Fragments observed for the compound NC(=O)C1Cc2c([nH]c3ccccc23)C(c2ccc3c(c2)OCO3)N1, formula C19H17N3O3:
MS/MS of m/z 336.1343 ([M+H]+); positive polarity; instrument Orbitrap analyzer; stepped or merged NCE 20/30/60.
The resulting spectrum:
pk 264.102 100 = C17H14NO2+
pk 206.097 36 = C15H12N+
pk 336.134 33 = C19H18N3O3+
pk 150.055 15 = C8H8NO2+
pk 73.040 15 = C2H5N2O+
pk 319.108 12 = C19H15N2O3+
pk 191.073 9 = C14H9N+
pk 144.081 9 = C10H10N+
